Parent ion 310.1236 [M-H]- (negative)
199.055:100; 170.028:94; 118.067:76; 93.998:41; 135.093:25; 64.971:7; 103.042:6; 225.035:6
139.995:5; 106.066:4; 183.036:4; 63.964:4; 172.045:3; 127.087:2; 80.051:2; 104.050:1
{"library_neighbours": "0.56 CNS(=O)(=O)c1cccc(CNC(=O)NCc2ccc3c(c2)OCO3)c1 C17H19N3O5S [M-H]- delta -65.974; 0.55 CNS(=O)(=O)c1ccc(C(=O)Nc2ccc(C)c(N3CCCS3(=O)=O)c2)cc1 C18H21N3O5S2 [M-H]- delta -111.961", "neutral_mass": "311.1304", "formula": "C14H21N3O3S", "fragments": "199.055 C8H11N2O2S-, 170.028 C7H8NO2S-, 135.093 C8H11N2-, 118.067 C8H8N-, 93.998 CH4NO2S-", "smiles": "CNS(=O)(=O)c1ccc(CNC(=O)NCC2CCC2)cc1", "instrument": "Bruker timsTOF Pro 2", "collision_energy": "40 eV", "ccs": "176.8"}
